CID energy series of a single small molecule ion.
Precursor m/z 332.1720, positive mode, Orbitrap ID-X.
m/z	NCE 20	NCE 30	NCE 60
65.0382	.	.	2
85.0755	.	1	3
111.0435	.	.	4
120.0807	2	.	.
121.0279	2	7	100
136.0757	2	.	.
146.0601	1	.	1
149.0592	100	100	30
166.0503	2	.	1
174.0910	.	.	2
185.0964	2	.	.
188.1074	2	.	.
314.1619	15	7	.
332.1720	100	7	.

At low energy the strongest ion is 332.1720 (C16H22N5O3+), but at high energy 121.0279 (C7H5O2+) outgrows it.
What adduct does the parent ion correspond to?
[M+H]+
So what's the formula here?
C16H21N5O3
Inferred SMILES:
CCOc1ccc(C(=O)NCc2nc(OC)nc(N(C)C)n2)cc1
